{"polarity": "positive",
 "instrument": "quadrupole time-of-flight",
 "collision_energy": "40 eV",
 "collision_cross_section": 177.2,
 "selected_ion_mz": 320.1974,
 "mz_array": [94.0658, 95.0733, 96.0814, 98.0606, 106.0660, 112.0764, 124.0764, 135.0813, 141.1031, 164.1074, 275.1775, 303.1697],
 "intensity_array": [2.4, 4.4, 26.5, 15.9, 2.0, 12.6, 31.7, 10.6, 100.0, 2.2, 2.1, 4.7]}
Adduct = [M+H]+
Neutral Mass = 319.1896
Formula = C17H25N3O3
Precursor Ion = C17H26N3O3+
Fragments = 141.1031 C7H13N2O+, 124.0764 C7H10NO+, 96.0814 C6H10N+
Groups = amide, methoxy, tertiary amine, benzene ring, piperidine
Smiles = COc1ccc(CCNC(=O)CN2CCC(C(N)=O)CC2)cc1
